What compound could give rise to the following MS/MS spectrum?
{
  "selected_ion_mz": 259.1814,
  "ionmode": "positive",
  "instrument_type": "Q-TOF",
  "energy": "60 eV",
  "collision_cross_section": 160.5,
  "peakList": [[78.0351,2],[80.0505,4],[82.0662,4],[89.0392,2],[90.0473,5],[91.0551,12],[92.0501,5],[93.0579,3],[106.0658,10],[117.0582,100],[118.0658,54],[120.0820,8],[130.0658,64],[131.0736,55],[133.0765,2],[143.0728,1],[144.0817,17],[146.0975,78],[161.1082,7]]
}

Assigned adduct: [M+H]+. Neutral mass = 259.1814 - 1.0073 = 258.1741 Da.
Against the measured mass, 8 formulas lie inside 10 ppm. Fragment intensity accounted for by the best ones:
C13H23FN2O2 -0.9 ppm, 1%
C16H22N2O +3.5 ppm, 95%
C6H20F2N8O +5.1 ppm, 8%
C9H19FN8 +9.5 ppm, 67%
On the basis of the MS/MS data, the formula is C16H22N2O (+3.5 ppm; 7 rings and double bonds).
Fragments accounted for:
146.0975 C10H12N+, loss of C6H11NO
131.0736 C9H9N+, loss of C7H14NO
130.0658 C9H8N+, loss of C7H15NO
118.0658 C8H8N+, loss of C8H15NO
117.0582 C8H7N+, loss of C8H16NO
The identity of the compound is O=C(CC1CCC1)N1CCC(c2ccccn2)CC1, formula C16H22N2O.
